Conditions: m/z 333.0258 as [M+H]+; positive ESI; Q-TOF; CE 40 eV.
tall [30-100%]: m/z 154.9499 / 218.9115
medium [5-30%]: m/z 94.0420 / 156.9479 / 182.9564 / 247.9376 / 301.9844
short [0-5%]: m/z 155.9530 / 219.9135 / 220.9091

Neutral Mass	332.0194
Precursor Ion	C12H18BrN2O2S+
Fragments	301.9844 C11H13BrNO2S+, 247.9376 C7H7BrNO2S+, 218.9115 C6H4BrO2S+, 154.9499 C6H4Br+
Neutral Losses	CH5N (methylamine) to 301.9844
Formula	C12H17BrN2O2S
Rdbe	5
Groups	secondary amine, sulfonamide, benzene ring, piperidine, aryl bromide
Smiles	N1(S(=O)(=O)c2ccccc2Br)CCCC(NC)C1
